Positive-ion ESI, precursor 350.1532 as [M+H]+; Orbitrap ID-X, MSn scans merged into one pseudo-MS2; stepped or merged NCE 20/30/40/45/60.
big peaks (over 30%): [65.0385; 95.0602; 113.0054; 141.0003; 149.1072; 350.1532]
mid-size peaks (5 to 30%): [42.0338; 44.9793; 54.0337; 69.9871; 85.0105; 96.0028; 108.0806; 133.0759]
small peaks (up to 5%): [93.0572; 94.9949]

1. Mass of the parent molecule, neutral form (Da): 349.1460
2. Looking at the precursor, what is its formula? C17H24N3O3S+
3. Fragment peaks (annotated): 149.1072 C9H13N2+, 141.0003 C6H5O2S+, 113.0054 C5H5OS+, 95.0602 C5H7N2+, 65.0385 C5H5+
4. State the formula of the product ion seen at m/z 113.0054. C5H5OS+
5. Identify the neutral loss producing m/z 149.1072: C8H11NO3S
6. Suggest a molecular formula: C17H23N3O3S
7. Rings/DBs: 8
8. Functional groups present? sulfonamide, benzene ring, piperidine, pyrazole
9. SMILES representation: CCOc1ccccc1S(=O)(=O)N1CCCC(c2cnn(C)c2)C1
